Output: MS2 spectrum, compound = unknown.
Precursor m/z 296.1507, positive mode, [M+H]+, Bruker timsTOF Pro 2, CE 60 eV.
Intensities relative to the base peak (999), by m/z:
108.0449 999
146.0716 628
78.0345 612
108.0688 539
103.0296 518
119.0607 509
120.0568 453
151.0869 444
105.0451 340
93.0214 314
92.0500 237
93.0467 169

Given [M+H]+, one obtains M = 296.1507 - 1.0073 = 295.1434 Da.
Mass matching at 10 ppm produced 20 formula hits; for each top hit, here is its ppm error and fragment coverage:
C16H17N5O +0.4 ppm, 89%
C13H18FN5O2 -3.5 ppm, 92%
C14H22N3O2P -5.2 ppm, 92%
Tied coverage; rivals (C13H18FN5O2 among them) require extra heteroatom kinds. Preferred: C16H17N5O, +0.4 ppm, RDBE 11.
Interpreting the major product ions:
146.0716 C8H8N3+, loss of C8H10N2O
120.0568 C6H6N3+, loss of C10H12N2O
119.0607 C7H7N2+, loss of C9H11N3O
108.0688 C6H8N2+, loss of C10H10N3O
108.0449 C6H6NO+, loss of C10H12N4
103.0296 C6H3N2+, loss of C10H15N3O
78.0345 C5H4N+, loss of C11H14N4O
Our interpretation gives 2-[4-(4-methoxypyridin-2-yl)piperazin-1-yl]pyridine-3-carbonitrile (C16H17N5O): N#Cc1cccnc1N1CCN(c2cc(OC)ccn2)CC1
